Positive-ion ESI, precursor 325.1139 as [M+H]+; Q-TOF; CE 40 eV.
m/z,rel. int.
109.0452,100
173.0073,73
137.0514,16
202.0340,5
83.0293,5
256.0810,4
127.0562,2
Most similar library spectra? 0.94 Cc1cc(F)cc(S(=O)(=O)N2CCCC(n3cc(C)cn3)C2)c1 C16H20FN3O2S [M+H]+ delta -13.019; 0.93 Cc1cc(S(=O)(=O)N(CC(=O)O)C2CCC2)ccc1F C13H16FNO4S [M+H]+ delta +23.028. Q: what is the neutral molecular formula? C14H17FN4O2S. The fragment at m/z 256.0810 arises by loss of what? C2H3N3. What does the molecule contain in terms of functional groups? sulfonamide, benzene ring, piperidine, aryl fluoride. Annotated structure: Cc1cc(S(=O)(=O)N2CCCC(n3ccnn3)C2)ccc1F.
